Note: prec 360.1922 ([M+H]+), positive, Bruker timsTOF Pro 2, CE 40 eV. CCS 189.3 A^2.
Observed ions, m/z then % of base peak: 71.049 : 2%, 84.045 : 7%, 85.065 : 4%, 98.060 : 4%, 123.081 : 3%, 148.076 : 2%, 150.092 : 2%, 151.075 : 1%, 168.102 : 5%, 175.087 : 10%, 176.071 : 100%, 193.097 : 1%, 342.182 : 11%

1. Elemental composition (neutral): C19H25N3O4
2. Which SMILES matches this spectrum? O=C1CCC(NC(=O)c2cc3c([nH]c2=O)CCCC3)C(C2CCCO2)N1
